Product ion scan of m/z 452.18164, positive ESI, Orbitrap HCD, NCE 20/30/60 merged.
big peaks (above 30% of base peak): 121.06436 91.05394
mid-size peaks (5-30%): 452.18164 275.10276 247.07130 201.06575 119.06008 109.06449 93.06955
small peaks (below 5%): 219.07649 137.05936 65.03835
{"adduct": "[M+H]+", "formula": "C24H25N3O6", "precursor_ion": "C24H26N3O6+", "fragments": "275.10276 C14H15N2O4+, 121.06436 C8H9O+, 109.06449 C7H9O+, 93.06955 C7H9+, 91.05394 C7H7+", "diagnostic_ions": "91.05394 = benzyl/tropylium", "smiles": "CCOC(=O)c1nn(-c2ccc(C)cc2)c(=O)cc1OCC(=O)NCc1ccccc1OC"}
